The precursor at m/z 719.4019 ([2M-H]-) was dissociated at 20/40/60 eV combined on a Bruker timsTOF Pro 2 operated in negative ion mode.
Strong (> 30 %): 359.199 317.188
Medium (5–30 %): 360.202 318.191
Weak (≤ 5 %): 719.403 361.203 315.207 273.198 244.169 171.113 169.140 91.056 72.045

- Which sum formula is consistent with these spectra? C20H28N2O4
- Canonical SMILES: CC(=O)N(CC(=O)O)C1CCCN(C(=O)CCCc2ccccc2)CC1
